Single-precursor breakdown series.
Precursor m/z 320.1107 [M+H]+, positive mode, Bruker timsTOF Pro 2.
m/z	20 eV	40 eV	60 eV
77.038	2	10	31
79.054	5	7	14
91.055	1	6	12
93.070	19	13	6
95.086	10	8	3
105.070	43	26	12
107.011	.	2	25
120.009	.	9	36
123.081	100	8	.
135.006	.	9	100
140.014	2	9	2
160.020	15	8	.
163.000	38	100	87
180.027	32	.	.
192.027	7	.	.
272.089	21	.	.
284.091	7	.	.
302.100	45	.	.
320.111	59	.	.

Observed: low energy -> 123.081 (C8H11O+) base peak; high energy -> 135.006 (C5H2F3O+) base peak.
Question: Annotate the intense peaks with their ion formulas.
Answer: 302.100 C14H15F3NO3+, 272.089 C13H13F3NO2+, 180.027 C6H5F3NO2+, 163.000 C6H2F3O2+, 160.020 C6H4F2NO2+, 135.006 C5H2F3O+, 123.081 C8H11O+, 120.009 C6H2NO2+
Question: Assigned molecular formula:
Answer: C14H16F3NO4
Question: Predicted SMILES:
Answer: O=C(NC1CC(O)C12CCOCC2)c1ccoc1C(F)(F)F
